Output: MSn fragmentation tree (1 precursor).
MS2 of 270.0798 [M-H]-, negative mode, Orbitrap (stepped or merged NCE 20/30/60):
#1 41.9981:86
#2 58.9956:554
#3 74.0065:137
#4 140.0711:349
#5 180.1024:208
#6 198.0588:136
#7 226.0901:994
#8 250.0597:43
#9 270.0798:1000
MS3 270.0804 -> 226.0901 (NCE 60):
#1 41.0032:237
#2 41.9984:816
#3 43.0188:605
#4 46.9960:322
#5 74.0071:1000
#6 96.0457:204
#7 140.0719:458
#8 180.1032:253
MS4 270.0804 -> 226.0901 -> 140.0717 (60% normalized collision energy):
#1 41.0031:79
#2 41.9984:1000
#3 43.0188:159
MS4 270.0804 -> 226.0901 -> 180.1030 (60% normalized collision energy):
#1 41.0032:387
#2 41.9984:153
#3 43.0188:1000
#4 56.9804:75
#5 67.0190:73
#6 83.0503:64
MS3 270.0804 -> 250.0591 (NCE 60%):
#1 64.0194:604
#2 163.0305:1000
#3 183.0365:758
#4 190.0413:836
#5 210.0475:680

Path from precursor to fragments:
C12H16NO4S- -(CO2)-> C11H16NO2S- -(C4H6S)-> C7H10NO2-
C12H16NO4S- -(CO2)-> C11H16NO2S- -(CH2S)-> C10H14NO2-
Question: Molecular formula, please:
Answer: C12H17NO4S
Question: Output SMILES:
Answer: O=C(O)C1CC(NC(=O)C2CC3CCC2O3)CS1
